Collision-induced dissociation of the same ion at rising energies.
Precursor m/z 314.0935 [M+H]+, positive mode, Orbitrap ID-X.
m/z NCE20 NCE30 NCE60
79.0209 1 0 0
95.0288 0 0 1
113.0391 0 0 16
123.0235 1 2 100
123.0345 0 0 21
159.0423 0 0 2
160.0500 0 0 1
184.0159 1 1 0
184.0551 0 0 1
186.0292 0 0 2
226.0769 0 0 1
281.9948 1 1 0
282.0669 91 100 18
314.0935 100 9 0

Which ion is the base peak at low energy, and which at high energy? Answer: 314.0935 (C16H13FN3O3+) and 123.0235 (C7H4FO+), respectively.
Q: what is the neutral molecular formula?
C16H12FN3O3
Suggested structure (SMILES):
COC(=O)Nc1nc2ccc(C(=O)c3ccc(F)cc3)cc2[nH]1
Identify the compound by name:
Flubendazole
